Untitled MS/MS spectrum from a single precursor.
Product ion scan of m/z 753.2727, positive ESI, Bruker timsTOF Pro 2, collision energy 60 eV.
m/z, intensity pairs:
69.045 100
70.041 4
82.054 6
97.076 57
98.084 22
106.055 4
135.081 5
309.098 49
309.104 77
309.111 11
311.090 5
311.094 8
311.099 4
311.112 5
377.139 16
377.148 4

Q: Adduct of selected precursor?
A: [2M+H]+
Q: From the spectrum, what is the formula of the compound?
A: C16H20N6O3S
Q: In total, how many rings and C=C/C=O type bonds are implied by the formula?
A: 10
Q: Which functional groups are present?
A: tertiary amine, sulfonamide, pyridine, piperazine, imidazole
Q: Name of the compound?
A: 4-({3-ethyl-[1,2]oxazolo[5,4-b]pyridin-5-yl}sulfonyl)-2-(1H-imidazol-2-yl)-1-methylpiperazine
Q: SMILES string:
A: N1(C)CCN(S(=O)(=O)c2cnc3onc(CC)c3c2)CC1c1ncc[nH]1
